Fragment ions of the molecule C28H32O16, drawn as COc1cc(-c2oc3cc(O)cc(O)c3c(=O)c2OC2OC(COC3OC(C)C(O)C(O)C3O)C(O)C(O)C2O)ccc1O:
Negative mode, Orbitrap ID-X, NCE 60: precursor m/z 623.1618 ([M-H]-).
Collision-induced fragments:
large (over 30%): [300.026 [C15H8O7-] 299.018 [C15H7O7-] 271.024 [C14H7O6-] 255.029 [C14H7O5-] 243.029]
medium (5 to 30%): [315.049 [C16H11O7-] 314.041 [C16H10O7-] 285.039 [C15H9O6-]]
